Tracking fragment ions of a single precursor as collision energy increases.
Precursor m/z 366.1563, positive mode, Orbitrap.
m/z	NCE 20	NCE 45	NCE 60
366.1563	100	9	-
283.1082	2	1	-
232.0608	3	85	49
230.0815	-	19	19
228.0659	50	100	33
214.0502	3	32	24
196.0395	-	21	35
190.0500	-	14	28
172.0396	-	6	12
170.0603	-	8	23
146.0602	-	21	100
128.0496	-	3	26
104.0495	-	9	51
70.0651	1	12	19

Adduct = [M+H]+
Fragments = 230.0815 C13H12NO3+; 228.0659 C13H10NO3+; 214.0502 C12H8NO3+; 196.0395 C12H6NO2+; 190.0500 C10H8NO3+; 170.0603 C11H8NO+; 70.0651 C4H8N+
Formula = C19H19N5O3
Smiles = COc1cc(=O)n(-c2ccccc2)cc1C(=O)N1CCC(n2nccn2)C1
